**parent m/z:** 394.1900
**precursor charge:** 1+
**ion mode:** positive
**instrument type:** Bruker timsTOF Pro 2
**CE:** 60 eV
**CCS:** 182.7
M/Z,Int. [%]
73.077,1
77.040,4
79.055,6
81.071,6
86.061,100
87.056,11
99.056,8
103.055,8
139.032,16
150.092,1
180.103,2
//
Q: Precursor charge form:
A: [M+H]+
Q: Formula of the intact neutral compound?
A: C20H28ClN3O3
Q: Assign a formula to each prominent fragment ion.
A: 139.032 C8H8Cl+; 103.055 C8H7+; 99.056 C4H7N2O+; 87.056 C3H7N2O+; 86.061 C4H8NO+
Q: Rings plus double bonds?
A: 8
Q: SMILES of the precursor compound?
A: CC(=O)N1CCN(C(=O)NCCc2cccc(Cl)c2)CCC12CCOCC2
